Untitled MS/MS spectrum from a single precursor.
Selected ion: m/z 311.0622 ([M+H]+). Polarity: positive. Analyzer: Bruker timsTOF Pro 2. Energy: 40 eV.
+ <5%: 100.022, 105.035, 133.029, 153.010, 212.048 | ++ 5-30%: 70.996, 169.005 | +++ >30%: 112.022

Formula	C14H15ClN2O2S
Smiles	c1ccc(CN(C)Cc2cnc(C)s2)c(Cl)c1C(=O)O
